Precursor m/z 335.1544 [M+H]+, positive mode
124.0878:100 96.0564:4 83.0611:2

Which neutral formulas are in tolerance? C9H22N10S2 (+0.3 ppm), C10H21F3N4O5 (+2.2 ppm), C16H22N4O2S (+2.3 ppm), C13H20F2N4O4 (+5.6 ppm), C15H27Cl2F3 (+8.8 ppm); 55 CHNOPSFCl formulas within 10 ppm. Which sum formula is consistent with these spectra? C16H22N4O2S. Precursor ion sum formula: C16H23N4O2S+. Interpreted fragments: 124.0878 C6H10N3+. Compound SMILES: Cc1nc(C(C)(C)NS(=O)(=O)c2ccc3c(c2)CCCC3)n[nH]1. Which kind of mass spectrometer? Bruker timsTOF Pro 2. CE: 40 eV. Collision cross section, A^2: 185.6.
